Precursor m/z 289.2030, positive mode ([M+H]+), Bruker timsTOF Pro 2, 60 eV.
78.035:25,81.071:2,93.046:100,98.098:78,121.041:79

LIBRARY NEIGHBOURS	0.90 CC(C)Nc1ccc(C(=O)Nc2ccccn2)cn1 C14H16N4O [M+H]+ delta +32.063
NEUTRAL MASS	288.1950
FORMULA	C16H24N4O
SMILES	Nc1ccncc1C(=O)N1CCCC(N2CCCC2)CC1
